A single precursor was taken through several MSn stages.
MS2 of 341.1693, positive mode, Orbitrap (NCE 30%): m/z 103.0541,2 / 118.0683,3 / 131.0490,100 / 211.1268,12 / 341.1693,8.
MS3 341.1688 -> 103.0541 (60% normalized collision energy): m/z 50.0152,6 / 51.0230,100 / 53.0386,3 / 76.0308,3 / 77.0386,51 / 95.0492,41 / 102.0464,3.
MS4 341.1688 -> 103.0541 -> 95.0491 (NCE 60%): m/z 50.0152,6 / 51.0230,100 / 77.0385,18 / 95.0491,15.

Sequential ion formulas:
C20H25N2OS+ -(C12H18N2OS)-> C8H7+
1. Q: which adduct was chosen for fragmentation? [M+H]+
2. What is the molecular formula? C20H24N2OS
3. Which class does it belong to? Cinnamic acid amides
4. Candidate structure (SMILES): c1cccc(C=CC(=O)Nc2ccccc2SCCCN(C)C)c1
5. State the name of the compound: Cinanserin
